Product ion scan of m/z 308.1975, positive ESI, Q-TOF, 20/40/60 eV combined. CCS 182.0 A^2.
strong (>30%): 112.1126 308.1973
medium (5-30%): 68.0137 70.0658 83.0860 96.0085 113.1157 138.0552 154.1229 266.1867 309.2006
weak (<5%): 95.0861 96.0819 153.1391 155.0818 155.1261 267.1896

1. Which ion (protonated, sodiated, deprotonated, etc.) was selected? [M+H]+
2. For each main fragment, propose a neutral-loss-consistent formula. 154.1229 C9H16NO+; 138.0552 C7H8NO2+; 112.1126 C7H14N+; 96.0085 C4H2NO2+; 83.0860 C6H11+
3. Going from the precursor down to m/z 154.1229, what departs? C7H10N2O2
4. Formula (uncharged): C16H25N3O3
5. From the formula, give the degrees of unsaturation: 6
6. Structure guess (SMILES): CC(=O)N1CCC(NC(=O)c2conc2C(C)C)C(C)(C)C1
